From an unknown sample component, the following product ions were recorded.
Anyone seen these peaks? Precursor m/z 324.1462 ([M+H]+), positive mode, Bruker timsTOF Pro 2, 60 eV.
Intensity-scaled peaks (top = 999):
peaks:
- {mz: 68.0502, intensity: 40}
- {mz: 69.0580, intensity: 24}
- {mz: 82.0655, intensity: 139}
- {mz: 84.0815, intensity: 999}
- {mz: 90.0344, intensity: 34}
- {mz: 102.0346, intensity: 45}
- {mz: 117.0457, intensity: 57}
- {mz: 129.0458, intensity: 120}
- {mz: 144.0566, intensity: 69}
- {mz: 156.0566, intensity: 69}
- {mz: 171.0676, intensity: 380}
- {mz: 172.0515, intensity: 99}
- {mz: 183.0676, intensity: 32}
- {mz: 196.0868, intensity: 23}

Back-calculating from [M+H]+, 324.1462 - 1.0073 yields a neutral mass of 323.1389 Da.
Against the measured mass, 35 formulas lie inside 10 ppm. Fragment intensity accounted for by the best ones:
C17H17N5O2 +2.2 ppm, 100%
C12H15F2N9 -9.1 ppm, 100%
C15H16F3N5 +9.7 ppm, 100%
The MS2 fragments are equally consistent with C17H17N5O2 and with C12H15F2N9; C17H17N5O2 is the formula (+2.2 ppm, RDBE 12).
Which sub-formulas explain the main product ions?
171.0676 C9H7N4+, loss of C8H11NO2
129.0458 C8H5N2+, loss of C9H13N3O2
117.0457 C7H5N2+, loss of C10H13N3O2
84.0815 C5H10N+, loss of C12H8N4O2
82.0655 C5H8N+, loss of C12H10N4O2
Hence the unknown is CC(=O)N1CCC(C)(c2nc(-c3ccc4nccnc4c3)no2)C1, corresponding to C17H17N5O2.
